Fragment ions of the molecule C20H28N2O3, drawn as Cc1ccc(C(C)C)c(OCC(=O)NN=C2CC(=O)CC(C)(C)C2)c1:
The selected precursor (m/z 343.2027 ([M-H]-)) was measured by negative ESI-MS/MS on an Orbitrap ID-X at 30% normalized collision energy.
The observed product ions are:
strong (>30%): 149.0962 [C10H13O-] 137.0963 [C9H13O-]
medium (5-30%): 123.0807 [C8H11O-]
